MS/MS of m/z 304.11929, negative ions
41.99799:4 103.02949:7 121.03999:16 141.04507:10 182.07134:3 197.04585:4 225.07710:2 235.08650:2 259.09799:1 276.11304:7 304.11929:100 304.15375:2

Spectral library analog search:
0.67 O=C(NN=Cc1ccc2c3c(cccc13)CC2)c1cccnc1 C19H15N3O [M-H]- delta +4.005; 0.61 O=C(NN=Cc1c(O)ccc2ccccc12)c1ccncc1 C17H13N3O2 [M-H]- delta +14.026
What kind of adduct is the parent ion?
[M-H]-
Best-fit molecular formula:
C17H15N5O
2D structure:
Cc1cn(-c2ccccc2)nc1C=NNC(=O)c1ccncc1
Best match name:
N'-[(4-methyl-1-phenyl-1H-pyrazol-3-yl)methylene]isonicotinohydrazide
MS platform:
Orbitrap ID-X
Which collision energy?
NCE 20%
